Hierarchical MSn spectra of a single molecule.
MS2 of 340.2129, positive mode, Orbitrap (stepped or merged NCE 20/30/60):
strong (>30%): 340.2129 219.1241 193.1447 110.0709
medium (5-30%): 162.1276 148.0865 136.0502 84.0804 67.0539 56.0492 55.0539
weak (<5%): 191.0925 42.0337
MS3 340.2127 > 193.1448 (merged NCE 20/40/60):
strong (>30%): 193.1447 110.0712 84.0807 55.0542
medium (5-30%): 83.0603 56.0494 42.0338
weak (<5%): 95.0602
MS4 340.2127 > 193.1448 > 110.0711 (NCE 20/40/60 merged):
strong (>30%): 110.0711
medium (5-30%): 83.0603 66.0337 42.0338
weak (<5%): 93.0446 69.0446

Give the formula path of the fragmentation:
C19H26N5O+ -(C9H9NO)-> C10H17N4+ -(C5H9N)-> C5H8N3+
Adduct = [M+H]+
Formula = C19H25N5O
Name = N-(3,4-Dimethylphenyl)-4-[(6-methylpyrimidin-4-yl)amino]piperidine-1-carboxamide
Smiles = Cc1cc(NC2CCN(C(=O)Nc3ccc(C)c(C)c3)CC2)ncn1
